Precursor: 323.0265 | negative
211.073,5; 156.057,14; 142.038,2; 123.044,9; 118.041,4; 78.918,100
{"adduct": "[M-H]-", "formula": "C11H13BrN6O", "diagnostic_ions": "78.918 = bromide", "groups": "methoxy; pyrrolidine; pyrimidine; aryl bromide", "smiles": "COC1CN(c2ncncc2Br)CC1c1c[nH]nn1", "instrument": "Bruker timsTOF Pro 2", "collision_energy": "40 eV", "ccs": "181.7"}
